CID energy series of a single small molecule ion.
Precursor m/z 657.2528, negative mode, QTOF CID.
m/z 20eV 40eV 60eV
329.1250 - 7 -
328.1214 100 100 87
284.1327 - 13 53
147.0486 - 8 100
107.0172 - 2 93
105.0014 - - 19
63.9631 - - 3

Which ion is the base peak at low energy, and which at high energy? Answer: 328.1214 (C15H22NO5S-) and 147.0486 (C6H11O2S-), respectively.
Precursor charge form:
[2M-H]-
Interpreted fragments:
328.1214 C15H22NO5S-; 284.1327 C14H22NO3S-; 147.0486 C6H11O2S-; 107.0172 C3H7O2S-; 105.0014 C3H5O2S-
Neutral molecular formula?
C15H23NO5S
Elucidated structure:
CC(C)(C(=O)N1CCC2(C(=O)O)CCCC12)S(=O)(=O)C1CC1
